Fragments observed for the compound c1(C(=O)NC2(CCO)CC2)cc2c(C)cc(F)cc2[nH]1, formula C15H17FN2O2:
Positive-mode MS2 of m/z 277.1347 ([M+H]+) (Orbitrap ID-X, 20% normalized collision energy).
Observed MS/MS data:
84.080 999 C5H10N+
102.091 303 C5H12NO+
176.051 292 C10H7FNO+
152.082 22
